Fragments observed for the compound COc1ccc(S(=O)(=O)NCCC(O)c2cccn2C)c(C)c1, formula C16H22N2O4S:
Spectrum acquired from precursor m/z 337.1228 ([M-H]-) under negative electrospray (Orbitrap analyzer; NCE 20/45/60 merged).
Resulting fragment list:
43.0186:4 [C2H3O-] / 63.9618:5 [O2S-] / 121.0527:37 [C7H7NO-] / 122.0610:8 [C7H8NO-] / 185.0144:34 [C7H7NO3S-] / 185.0288:8 / 200.0384:100 [C8H10NO3S-] / 256.0655:3 [C11H14NO4S-] / 337.1227:97 [C16H21N2O4S-]
